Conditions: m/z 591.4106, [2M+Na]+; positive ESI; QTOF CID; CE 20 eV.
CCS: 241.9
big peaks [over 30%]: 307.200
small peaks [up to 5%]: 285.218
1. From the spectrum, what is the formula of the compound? C15H28N2O3
